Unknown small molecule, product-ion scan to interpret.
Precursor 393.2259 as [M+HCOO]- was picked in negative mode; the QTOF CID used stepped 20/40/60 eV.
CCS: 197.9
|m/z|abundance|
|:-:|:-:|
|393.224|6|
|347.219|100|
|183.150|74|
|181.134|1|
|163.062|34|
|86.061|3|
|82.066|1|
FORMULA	C17H28N6O2
GROUPS	amide, aniline nitrogen, urea, piperidine, pyrimidine
NAME	3-[(2-methylpropanamido)methyl]-N-{2-[(pyrimidin-2-yl)amino]ethyl}piperidine-1-carboxamide
SMILES	c1ccnc(NCCNC(=O)N2CCCC(CNC(=O)C(C)C)C2)n1
